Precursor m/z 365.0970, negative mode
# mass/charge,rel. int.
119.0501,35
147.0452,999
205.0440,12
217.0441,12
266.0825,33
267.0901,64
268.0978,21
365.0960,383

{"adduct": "[M-H]-", "formula": "C20H18N2O3S", "fragments": "266.0825 C16H12NO3-, 147.0452 C9H7O2-, 119.0501 C8H7O-", "groups": "amide, benzene ring, thiazole", "smiles": "O=C(Nc1cccc(OCc2cscn2)c1)C1COc2ccccc2C1", "instrument": "Bruker timsTOF Pro 2", "collision_energy": "20 eV", "ccs": "191.5"}
